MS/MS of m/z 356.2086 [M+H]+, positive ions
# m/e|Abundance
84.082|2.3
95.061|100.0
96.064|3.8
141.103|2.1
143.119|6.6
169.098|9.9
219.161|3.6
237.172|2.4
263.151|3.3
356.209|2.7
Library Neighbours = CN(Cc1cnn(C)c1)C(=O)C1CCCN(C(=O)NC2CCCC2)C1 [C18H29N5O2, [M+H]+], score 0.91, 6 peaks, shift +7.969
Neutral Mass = 355.2008
Formula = C19H25N5O2
Smiles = Cn1cc(CN(C)C(=O)C2CCCN(C(=O)Nc3ccccc3)C2)cn1
Instrument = Bruker timsTOF Pro 2
Collision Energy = 20/40/60 eV combined
Ccs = 189.0
